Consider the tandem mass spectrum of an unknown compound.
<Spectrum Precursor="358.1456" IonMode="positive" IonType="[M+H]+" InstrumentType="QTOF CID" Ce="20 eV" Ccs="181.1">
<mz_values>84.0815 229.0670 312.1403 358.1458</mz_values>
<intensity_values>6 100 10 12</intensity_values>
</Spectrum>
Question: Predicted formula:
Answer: C20H20FNO4
Question: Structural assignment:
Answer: c1ccc(F)cc1OCc1cccc(C(=O)N2CCCCC2C(=O)O)c1
Question: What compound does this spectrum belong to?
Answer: 1-{3-[(3-fluorophenoxy)methyl]benzoyl}piperidine-2-carboxylic acid
